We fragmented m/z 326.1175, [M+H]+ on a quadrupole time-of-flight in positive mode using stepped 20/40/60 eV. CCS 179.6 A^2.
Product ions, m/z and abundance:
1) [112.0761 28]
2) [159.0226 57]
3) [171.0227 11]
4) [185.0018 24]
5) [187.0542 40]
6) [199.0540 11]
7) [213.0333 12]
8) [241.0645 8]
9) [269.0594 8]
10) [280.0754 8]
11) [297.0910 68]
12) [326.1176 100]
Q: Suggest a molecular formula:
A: C14H19N3O4S
Q: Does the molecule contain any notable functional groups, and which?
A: ester, amide, lactam, thiazole
Q: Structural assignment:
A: CCOC(=O)c1sc(NC(=O)C2(C)CCC(=O)NC2)nc1C
